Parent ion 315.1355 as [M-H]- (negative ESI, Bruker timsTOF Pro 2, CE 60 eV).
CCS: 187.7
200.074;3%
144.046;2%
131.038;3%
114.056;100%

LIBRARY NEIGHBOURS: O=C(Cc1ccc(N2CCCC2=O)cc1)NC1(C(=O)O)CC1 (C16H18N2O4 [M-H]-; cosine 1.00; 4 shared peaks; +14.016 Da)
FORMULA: C17H20N2O4
PRECURSOR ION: C17H19N2O4-
RDBE: 9
SMILES: O=C(O)C1CCCN1C(=O)Cc1ccc(N2CCCC2=O)cc1
NAME: (2R)-1-{2-[4-(2-oxopyrrolidin-1-yl)phenyl]acetyl}pyrrolidine-2-carboxylic acid
